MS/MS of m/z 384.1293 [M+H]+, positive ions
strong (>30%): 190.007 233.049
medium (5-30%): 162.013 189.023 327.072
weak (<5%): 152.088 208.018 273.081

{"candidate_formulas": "C13H26ClN5O2S2 (+1.0 ppm), C19H18FN5OS (+1.1 ppm), C14H22FNO10 (-2.0 ppm), C15H24Cl2F5N (+3.7 ppm), C15H18FN5O6 (-5.4 ppm); 120 CHNOPSFCl formulas within 10 ppm", "formula": "C19H18FN5OS", "fragments": "327.072 C16H12FN4OS+, 273.081 C13H13N4OS+, 233.049 C10H9N4OS+, 190.007 C8H4N3OS+, 189.023 C8H5N4S+", "smiles": "CC1CN(c2ccccc2F)CCN1C(=O)c1csc(-c2cnccn2)n1", "instrument": "Bruker timsTOF Pro 2", "collision_energy": "40 eV", "ccs": "190.9"}
